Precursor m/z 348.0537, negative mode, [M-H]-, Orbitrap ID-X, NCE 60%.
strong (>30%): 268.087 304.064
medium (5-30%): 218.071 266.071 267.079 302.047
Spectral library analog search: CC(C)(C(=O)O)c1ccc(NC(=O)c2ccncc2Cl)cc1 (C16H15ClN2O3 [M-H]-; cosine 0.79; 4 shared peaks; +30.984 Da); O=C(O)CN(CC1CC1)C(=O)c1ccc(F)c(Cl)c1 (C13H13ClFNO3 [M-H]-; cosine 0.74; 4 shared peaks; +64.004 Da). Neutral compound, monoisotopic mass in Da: 349.0618. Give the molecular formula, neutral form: C19H12ClN3O2. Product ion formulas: 304.064 C18H11ClN3-, 302.047 C18H9ClN3-, 268.087 C18H10N3-, 267.079 C18H9N3-, 266.071 C18H8N3-. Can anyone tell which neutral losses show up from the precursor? CO2 (carbon dioxide) to 304.064, CH2O2 (formic acid (or H2O + CO)) to 302.047. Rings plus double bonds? 15. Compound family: Diazanaphthalenes / Naphthyridines. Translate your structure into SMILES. O=C(O)c1ccc2c(c1)nc(Nc1cccc(Cl)c1)c1ccncc12. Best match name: Silmitasertib.
